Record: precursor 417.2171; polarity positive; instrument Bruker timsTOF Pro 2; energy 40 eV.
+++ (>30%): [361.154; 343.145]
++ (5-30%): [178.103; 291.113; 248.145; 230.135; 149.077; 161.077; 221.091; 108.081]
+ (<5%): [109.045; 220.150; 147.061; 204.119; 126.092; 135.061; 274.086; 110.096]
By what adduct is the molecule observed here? [M+H]+
Monoisotopic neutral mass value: 416.2087
Composition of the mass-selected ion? C21H29F4N2O2+
Formula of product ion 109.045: C7H6F+
Characteristic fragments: 109.045 = fluorobenzyl
Molecular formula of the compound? C21H28F4N2O2
Which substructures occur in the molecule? amide, tertiary amine, benzene ring, piperidine, trifluoromethyl, aryl fluoride
SMILES: N1(C2CC(OC(C)(C)C)C2)CCC(c2ccc(F)cc2)C(NC(=O)C(F)(F)F)C1
Name: N-{1-[3-(tert-butoxy)cyclobutyl]-4-(4-fluorophenyl)piperidin-3-yl}-2,2,2-trifluoroacetamide
